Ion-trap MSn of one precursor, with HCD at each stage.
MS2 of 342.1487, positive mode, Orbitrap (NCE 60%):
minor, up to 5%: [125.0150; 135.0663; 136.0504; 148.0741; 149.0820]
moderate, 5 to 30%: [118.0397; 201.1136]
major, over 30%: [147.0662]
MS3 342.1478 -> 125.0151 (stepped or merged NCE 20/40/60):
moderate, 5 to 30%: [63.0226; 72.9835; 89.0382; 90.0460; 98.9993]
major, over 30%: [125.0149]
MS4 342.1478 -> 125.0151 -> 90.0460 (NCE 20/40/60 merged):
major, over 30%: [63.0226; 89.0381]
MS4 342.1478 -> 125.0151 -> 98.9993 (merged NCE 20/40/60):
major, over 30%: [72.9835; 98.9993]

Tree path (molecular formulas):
C18H21ClN5+ -(C11H15N5)-> C7H6Cl+ -(Cl)-> C7H6+
C18H21ClN5+ -(C11H15N5)-> C7H6Cl+ -(C2H2)-> C5H4Cl+
{"adduct": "[M+H]+", "formula": "C18H20ClN5", "class": "Benzylpiperidines", "smiles": "NC1(Cc2ccc(Cl)cc2)CCN(c2ncnc3[nH]ccc23)CC1"}
